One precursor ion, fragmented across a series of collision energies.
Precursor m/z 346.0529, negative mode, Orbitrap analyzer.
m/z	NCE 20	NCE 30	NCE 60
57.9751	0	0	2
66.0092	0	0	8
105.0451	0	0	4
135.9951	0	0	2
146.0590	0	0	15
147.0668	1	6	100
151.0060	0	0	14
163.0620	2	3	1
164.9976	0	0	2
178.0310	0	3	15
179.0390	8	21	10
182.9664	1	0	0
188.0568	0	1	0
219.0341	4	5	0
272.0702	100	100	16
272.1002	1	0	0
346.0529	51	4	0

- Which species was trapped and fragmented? [M-H]-
- Fragment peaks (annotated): 179.0390 C7H7N4S-; 147.0668 C7H7N4-; 146.0590 C7H6N4-
- Composition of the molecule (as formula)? C15H14ClN5OS
- SMILES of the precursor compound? Cc1cc(C)nc2nc(SCC(=O)Nc3ccc(Cl)cc3)nn12
